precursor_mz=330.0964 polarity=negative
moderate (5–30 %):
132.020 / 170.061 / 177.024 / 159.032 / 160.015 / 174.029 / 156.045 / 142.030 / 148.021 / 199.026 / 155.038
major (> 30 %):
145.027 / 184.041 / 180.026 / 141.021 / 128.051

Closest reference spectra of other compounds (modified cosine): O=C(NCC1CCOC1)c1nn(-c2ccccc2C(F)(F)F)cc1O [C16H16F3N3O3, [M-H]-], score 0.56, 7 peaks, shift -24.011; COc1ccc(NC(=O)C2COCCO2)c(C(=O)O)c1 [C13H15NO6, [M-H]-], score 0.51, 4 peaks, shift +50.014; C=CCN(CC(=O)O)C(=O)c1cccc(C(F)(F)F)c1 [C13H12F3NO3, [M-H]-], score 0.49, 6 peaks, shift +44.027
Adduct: [M-H]-
Neutral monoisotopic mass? 331.1031
Possible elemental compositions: C10H22NO9P (+1.4 ppm), C15H16F3NO4 (+1.6 ppm), C11H23FNO5PS (+5.5 ppm), C8H13F4N7O3 (+6.3 ppm), C10H23ClFN5S2 (-9.3 ppm); 64 CHNOPSFCl formulas within 10 ppm
Which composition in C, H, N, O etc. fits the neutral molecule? C15H16F3NO4
Formula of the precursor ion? C15H15F3NO4-
Anyone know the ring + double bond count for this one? 7
Anyone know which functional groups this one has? carboxylic acid; amide; benzene ring; trifluoromethyl
SMILES: C=CCOc1ccc(C(F)(F)F)cc1C(=O)N(CC)CC(=O)O
Which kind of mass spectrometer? Bruker timsTOF Pro 2
Which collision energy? 60 eV
CCS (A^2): 172.5
